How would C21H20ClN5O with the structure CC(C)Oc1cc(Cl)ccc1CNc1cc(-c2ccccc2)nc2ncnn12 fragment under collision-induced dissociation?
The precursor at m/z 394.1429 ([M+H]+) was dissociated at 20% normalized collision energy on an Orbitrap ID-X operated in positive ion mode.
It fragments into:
strong (>30%): 141.0102 183.0573 394.1429
